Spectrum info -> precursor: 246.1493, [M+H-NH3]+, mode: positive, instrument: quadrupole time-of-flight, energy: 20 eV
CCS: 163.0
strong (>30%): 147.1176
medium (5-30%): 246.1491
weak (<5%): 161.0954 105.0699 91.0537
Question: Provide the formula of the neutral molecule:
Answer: C15H22N2O2
Question: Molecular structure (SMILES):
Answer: CN(CC(N)=O)C(=O)Cc1ccc(CC(C)C)cc1
